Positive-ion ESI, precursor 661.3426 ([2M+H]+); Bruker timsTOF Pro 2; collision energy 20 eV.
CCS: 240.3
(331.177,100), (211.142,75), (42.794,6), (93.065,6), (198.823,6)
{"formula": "C15H21F3N4O", "groups": "tertiary amine, urea, pyridine, piperidine, trifluoromethyl", "smiles": "O=C(NCCC1CCN(CC(F)(F)F)CC1)Nc1cccnc1"}
